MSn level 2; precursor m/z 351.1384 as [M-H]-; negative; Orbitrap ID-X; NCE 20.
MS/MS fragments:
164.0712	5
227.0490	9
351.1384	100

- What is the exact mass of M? 352.1457
- Which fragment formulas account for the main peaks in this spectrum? 227.0490 C9H11N2O3S-
- m/z 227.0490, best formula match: C9H11N2O3S-
- What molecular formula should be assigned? C17H24N2O4S
- Structure, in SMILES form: CN(C)C(=O)c1ccc(S(=O)(=O)NC(=O)C2C(C)(C)C2(C)C)cc1
